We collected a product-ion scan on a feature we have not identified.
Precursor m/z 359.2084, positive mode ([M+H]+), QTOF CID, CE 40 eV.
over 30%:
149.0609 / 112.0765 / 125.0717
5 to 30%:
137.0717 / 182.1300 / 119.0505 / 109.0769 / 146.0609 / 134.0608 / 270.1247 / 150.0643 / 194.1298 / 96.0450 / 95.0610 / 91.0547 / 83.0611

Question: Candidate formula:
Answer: C19H26N4O3
Question: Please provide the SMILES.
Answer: COCc1ccccc1C(=O)NCC1OCCN(C)C1c1cncn1C
